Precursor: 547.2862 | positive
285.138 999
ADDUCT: [2M+Na]+
NEUTRAL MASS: 262.1481
FORMULA: C15H19FN2O
INSTRUMENT: Bruker timsTOF Pro 2
COLLISION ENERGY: stepped 20/40/60 eV
CCS: 238.8
